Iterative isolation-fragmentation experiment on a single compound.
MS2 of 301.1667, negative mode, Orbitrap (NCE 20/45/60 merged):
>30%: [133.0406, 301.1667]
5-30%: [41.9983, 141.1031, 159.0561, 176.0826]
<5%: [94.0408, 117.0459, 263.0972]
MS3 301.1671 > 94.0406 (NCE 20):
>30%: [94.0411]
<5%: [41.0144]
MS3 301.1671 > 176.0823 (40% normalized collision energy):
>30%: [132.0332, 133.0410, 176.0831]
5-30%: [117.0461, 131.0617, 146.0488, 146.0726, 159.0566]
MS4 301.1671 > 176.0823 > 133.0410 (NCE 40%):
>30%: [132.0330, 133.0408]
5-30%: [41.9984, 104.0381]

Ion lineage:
C16H21N4O2- -(C7H11NO)-> C9H10N3O- -(C2H5N)-> C7H5N2O-
ADDUCT: [M-H]-
FORMULA: C16H22N4O2
SMILES: O=C(CCC1CCNC1)NCCn1c(=O)[nH]c2ccccc21
